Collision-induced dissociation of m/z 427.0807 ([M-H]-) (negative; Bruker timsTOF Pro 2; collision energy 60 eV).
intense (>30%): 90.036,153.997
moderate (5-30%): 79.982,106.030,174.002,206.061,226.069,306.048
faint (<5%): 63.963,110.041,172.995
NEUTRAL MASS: 428.0876
PRECURSOR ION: C18H20FN2O5S2-
FRAGMENTS: 206.061 C14H8NO-, 153.997 C6H4NO2S-, 79.982 H2NO2S-
FORMULA: C18H21FN2O5S2
RDBE: 9
GROUPS: amide, sulfone, sulfonamide, benzene ring, aryl fluoride
SMILES: CC(C)(C)S(=O)(=O)Cc1cccc(NC(=O)c2ccc(S(N)(=O)=O)c(F)c2)c1
